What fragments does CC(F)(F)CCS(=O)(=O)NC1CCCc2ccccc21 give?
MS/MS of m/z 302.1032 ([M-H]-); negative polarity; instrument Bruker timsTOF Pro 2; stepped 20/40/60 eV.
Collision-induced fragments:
major, above 30% of base peak | 210.0594
moderate, 5-30% | 63.9633 64.9708 282.0975 302.1038
minor, below 5% | 79.9815 152.0187 172.0259
CCS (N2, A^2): 167.4
